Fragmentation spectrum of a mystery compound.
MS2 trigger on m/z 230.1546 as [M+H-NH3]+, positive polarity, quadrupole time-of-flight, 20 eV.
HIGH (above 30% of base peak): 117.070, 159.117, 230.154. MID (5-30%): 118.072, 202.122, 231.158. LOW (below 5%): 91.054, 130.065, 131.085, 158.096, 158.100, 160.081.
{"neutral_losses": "C2H4 (ethylene) to 202.122", "formula": "C15H22N2O", "smiles": "c1cccc2c1CCN(C(=O)CCN)C2CCC"}
